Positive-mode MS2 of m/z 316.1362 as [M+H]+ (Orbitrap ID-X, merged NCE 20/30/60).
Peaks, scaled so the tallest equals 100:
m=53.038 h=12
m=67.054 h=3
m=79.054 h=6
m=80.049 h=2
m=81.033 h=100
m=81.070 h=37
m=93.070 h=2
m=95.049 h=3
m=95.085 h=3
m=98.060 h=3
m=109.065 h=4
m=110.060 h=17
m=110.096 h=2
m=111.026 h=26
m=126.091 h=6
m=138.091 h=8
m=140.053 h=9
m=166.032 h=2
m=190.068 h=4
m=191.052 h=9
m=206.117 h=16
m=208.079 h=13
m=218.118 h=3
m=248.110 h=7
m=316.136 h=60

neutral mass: 315.1293
precursor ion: C18H22NO2S+
fragments: 206.117 C12H16NO2+; 111.026 C6H7S+; 110.060 C6H8NO+; 81.070 C6H9+; 81.033 C5H5O+
formula: C18H21NO2S
rdbe: 9
groups: amide; furan; thiophene
smiles: O=C(C1CC=CCC1)N(CCc1cccs1)Cc1ccoc1
